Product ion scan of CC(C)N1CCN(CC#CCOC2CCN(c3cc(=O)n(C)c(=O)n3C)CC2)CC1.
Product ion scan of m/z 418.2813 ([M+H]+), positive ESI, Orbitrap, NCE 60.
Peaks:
56.0493 38 C3H6N+
70.0649 66 C4H8N+
72.0806 54 C4H10N+
84.0680 21 C4H8N2+
84.0806 42 C5H10N+
85.0761 20 C4H9N2+
86.0963 44 C5H12N+
98.0962 45 C6H12N+
99.0915 100 C5H11N2+
113.1072 44 C6H13N2+
141.1386 71 C8H17N2+
148.1118 71 C10H14N+
